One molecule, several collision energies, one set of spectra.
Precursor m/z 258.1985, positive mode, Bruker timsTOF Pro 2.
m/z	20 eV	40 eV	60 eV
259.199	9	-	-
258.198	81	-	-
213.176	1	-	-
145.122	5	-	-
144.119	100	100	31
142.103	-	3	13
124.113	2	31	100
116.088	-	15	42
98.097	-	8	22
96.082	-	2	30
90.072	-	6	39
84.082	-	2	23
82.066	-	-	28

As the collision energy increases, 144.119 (C8H15FN+) gives way to 124.113 (C8H14N+) as the dominant ion.
Q: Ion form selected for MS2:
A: [M+H]+
Q: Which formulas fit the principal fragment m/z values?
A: 144.119 C8H15FN+; 142.103 C8H13FN+; 124.113 C8H14N+; 116.088 C6H11FN+; 98.097 C6H12N+; 96.082 C6H10N+; 90.072 C4H9FN+; 84.082 C5H10N+
Q: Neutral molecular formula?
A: C13H24FN3O
Q: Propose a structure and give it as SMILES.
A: NC(=O)C1CCCN1C1CCN(CCCF)CC1
